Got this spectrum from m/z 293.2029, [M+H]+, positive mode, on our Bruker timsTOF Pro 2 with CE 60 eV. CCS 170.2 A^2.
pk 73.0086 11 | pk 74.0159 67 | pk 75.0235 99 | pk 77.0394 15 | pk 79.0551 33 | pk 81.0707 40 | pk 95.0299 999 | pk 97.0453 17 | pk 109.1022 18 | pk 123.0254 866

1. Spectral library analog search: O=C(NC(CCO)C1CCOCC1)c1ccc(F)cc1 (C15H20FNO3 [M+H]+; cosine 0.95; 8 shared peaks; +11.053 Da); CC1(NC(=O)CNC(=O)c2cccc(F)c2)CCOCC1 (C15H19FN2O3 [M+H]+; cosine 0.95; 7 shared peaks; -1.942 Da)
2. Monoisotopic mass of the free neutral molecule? 292.1951
3. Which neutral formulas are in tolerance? C17H25FN2O (+1.8 ppm), C14H26F2N2O2 (-2.1 ppm), C20H24N2 (+5.7 ppm), C17H28N2S (-5.8 ppm), C14H29FN2OS (-9.7 ppm); 11 CHNOPSFCl formulas within 10 ppm
4. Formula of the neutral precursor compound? C17H25FN2O
5. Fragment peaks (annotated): 123.0254 C7H4FO+; 95.0299 C6H4F+; 81.0707 C6H9+
6. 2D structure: O=C(NCC1(N(C)C)CCCCCC1)c1ccc(F)cc1
